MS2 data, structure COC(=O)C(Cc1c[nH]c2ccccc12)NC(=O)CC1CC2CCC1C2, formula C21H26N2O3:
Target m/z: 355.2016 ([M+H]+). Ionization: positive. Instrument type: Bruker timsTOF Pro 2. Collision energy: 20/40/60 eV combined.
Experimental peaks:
strong (>30%): 109.102 [C8H13+] 159.093 [C10H11N2+] 160.077 [C10H10NO+] 202.087 [C12H12NO2+] 219.113 [C12H15N2O2+]
medium (5-30%): 67.055 [C5H7+] 130.066 [C9H8N+] 132.082 [C9H10N+] 143.074 [C10H9N+] 170.061 [C11H8NO+] 295.181 [C19H23N2O+] 355.202 [C21H27N2O3+]
Collision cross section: 182.5
